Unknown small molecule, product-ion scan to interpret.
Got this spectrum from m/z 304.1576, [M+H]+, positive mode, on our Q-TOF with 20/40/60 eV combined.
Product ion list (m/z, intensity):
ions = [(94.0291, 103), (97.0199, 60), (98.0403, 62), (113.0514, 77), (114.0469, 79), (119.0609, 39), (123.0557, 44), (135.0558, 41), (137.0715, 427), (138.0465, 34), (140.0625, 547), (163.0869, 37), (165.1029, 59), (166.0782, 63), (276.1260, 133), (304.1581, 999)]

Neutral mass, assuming [M+H]+: 304.1576 - 1.0073 = 303.1503 Da.
Of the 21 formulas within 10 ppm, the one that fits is C15H18FN5O (+2.6 ppm, RDBE 9).
Assign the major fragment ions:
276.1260 C13H15FN5O+, loss of ethylene (C2H4)
166.0782 C8H9FN3+, loss of C7H10N2O
165.1029 C9H13N2O+, loss of C6H6FN3
140.0625 C6H7FN3+, loss of C9H12N2O
137.0715 C7H9N2O+, loss of C8H10FN3
123.0557 C6H7N2O+, loss of C9H12FN3
114.0469 C4H5FN3+, loss of C11H14N2O
97.0199 C4H2FN2+, loss of C11H17N3O
94.0291 C5H4NO+, loss of C10H15FN4
The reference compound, CCOc1cccc(N2CCN(c3ncc(F)cn3)CC2)n1, has the formula C15H18FN5O.
